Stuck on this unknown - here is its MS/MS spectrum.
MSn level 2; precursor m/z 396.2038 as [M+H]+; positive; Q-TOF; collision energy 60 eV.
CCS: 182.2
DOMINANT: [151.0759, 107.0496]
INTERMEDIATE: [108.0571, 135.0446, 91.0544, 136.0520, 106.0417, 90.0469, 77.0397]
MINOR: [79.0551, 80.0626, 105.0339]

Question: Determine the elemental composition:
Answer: C21H25N5O3
Question: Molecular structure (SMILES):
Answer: COc1ccc(Cn2ncc(C)c2NC(=O)c2cc(N(C)C)ccn2)cc1OC
